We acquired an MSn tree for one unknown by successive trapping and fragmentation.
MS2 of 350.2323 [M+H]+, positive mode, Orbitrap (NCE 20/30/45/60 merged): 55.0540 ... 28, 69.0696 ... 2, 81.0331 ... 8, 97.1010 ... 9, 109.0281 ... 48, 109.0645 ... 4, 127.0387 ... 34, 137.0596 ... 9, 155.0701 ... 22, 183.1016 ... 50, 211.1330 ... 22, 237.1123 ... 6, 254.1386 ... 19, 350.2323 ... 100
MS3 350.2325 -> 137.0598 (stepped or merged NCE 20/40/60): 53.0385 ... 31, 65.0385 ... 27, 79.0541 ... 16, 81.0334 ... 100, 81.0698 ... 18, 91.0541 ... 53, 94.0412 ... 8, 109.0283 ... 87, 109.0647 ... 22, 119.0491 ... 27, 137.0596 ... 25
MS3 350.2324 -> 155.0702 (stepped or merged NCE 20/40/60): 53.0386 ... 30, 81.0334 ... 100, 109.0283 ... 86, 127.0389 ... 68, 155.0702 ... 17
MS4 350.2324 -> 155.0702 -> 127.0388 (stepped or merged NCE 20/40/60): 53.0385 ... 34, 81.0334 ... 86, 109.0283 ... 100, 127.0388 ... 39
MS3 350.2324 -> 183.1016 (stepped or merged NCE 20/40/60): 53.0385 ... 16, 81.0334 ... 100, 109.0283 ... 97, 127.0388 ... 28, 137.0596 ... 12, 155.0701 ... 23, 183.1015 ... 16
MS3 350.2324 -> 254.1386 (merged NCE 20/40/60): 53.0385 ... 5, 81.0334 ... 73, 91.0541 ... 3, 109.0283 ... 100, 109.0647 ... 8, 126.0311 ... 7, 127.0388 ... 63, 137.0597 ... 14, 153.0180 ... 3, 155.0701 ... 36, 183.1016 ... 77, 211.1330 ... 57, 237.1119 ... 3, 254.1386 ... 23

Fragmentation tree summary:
C20H32NO4+ -(C10H17NO)-> C10H15O3+
C20H32NO4+ -(C7H12)-> C13H20NO4+
Q: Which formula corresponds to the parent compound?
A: C20H31NO4
Q: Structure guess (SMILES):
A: CCOc1cc(C(=O)NC2CCCCC2C)cc(OCC)c1OCC
